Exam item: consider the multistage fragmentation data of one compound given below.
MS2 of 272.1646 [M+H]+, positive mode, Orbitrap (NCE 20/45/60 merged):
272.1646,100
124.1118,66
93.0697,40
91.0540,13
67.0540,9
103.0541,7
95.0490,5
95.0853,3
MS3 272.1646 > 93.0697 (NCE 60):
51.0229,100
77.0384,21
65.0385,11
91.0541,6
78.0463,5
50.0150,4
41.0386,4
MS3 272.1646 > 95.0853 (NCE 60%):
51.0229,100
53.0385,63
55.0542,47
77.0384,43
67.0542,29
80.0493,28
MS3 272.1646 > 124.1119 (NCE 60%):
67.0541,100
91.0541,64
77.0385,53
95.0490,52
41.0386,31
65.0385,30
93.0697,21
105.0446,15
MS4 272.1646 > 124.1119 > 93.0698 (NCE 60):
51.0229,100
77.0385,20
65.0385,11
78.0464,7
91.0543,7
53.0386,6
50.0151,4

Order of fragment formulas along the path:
C17H22NO2+ -(C10H13NO2)-> C7H9+
C17H22NO2+ -(C10H11NO2)-> C7H11+
C17H22NO2+ -(C9H8O2)-> C8H14N+ -(CH5N)-> C7H9+
Composition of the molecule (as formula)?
C17H21NO2
How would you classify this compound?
Alkaloids and derivatives / Tropane alkaloids
NP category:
Alkaloids / Ornithine alkaloids
Annotated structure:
C=C(C(=O)OC1CC2CCC(C1)N2C)c1ccccc1
Identify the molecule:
Atropamine (Apoatropin)
From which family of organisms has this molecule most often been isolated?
Solanaceae
